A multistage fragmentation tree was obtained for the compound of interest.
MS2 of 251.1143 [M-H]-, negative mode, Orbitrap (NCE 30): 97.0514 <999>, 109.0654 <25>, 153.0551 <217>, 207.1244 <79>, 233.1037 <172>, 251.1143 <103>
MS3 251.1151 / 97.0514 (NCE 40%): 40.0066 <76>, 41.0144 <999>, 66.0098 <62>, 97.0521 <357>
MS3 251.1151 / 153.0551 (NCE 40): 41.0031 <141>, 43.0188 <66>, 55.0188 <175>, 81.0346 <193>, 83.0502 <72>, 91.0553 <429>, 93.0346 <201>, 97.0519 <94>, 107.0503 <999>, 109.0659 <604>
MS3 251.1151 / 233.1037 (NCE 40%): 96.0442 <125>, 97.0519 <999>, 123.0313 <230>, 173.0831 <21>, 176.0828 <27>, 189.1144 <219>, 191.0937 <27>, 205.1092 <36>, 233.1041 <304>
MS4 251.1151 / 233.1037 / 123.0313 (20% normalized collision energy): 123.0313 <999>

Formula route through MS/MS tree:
C11H15N4O3-, minus C8H10O3 gives C3H5N4-
C11H15N4O3-, minus C3H6N4 gives C8H9O3-
C11H15N4O3-, minus H2O gives C11H13N4O2-, minus C7H10O gives C4H3N4O-
Q: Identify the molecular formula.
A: C11H16N4O3
Q: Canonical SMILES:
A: C1CC(C(=O)O)CC(C(=O)Nc2n[nH]c(C)n2)C1
